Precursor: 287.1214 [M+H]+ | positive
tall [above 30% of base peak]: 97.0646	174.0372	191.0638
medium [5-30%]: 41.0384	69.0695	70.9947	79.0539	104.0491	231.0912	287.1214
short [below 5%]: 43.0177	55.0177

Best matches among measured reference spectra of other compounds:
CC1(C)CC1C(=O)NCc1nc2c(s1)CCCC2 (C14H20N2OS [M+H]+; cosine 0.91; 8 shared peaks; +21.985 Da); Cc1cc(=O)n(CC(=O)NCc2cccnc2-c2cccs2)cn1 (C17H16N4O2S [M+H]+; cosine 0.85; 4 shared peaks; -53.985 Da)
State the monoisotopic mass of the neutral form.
286.1140
Candidate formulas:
C10H17F3N2O4 (+0.3 ppm), C16H18N2OS (+0.5 ppm), C11H21F2O4P (-1.5 ppm), C11H13F3N6 (-4.4 ppm); 12 CHNOPSFCl formulas within 5 ppm
Composition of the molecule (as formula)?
C16H18N2OS
MS2 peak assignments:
191.0638 C10H11N2S+; 174.0372 C10H8NS+; 97.0646 C6H9O+; 79.0539 C6H7+; 69.0695 C5H9+; 55.0177 C3H3O+; 43.0177 C2H3O+; 41.0384 C3H5+
SMILES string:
CC1(C)CC1C(=O)NCc1csc(-c2ccccc2)n1
Which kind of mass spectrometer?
Orbitrap ID-X
Which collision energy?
NCE 20/30/60 merged
